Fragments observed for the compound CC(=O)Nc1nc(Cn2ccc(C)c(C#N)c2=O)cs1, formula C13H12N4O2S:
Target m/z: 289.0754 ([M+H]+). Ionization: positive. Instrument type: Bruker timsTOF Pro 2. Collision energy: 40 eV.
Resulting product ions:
m/z=70.995 | relInt=0.05; m/z=86.006 | relInt=0.05 | ann=C3H4NS+; m/z=96.044 | relInt=0.02; m/z=113.017 | relInt=1.00 | ann=C4H5N2S+; m/z=155.028 | relInt=0.12 | ann=C6H7N2OS+.
